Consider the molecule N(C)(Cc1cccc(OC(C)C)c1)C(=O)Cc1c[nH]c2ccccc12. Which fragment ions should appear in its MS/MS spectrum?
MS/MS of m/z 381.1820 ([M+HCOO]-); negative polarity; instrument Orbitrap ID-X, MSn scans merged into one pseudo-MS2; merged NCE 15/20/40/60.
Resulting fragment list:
LARGE (> 30 %): 44.9977, 335.1763. MEDIUM (5–30 %): 93.0341, 136.0762, 146.0606, 293.1293. SMALL (≤ 5 %): 106.0419, 130.0656.
